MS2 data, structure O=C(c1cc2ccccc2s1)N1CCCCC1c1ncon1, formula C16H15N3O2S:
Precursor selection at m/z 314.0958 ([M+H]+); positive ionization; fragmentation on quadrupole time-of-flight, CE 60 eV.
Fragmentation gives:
productMz 89.039 | abundance 89;
productMz 133.011 | abundance 100 | annotation C8H5S+;
productMz 161.006 | abundance 74 | annotation C9H5OS+
